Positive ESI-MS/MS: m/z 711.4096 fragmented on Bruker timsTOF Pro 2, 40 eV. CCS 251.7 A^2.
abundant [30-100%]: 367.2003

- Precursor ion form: [2M+Na]+
- Monoisotopic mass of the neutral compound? 344.2100
- MolecularFormula: C20H28N2O3
